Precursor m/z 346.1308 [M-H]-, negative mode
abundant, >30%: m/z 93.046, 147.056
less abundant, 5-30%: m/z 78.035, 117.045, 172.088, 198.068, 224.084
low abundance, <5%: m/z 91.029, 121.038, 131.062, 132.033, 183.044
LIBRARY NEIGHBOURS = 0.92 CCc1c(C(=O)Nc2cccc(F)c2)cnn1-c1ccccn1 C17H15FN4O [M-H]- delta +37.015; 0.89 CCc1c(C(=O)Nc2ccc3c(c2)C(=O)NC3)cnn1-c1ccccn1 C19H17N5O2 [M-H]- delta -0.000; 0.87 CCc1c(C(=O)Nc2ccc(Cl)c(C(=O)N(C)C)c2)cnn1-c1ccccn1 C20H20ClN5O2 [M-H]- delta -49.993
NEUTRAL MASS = 347.1382
CANDIDATE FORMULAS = C19H17N5O2 (-0.4 ppm), C18H22ClN3O2 (-5.7 ppm), C19H22FNO2S (+7.3 ppm), C15H23ClFN3O3 (-9.0 ppm); 60 CHNOPSFCl formulas within 10 ppm
FORMULA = C19H17N5O2
RDBE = 14
SMILES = CCc1c(C(=O)Nc2ccc3nc(C)oc3c2)cnn1-c1ccccn1
NAME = 5-ethyl-N-(2-methyl-1,3-benzoxazol-6-yl)-1-(pyridin-2-yl)-1H-pyrazole-4-carboxamide
INSTRUMENT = Bruker timsTOF Pro 2
COLLISION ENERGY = 40 eV
CCS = 191.1
